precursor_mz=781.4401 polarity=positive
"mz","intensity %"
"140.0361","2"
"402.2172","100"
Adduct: [2M+Na]+. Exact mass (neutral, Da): 379.2260. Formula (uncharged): C23H29N3O2. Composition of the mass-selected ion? C46H58N6NaO4+. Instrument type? Bruker timsTOF Pro 2. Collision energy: 20/40/60 eV combined. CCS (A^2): 288.7.
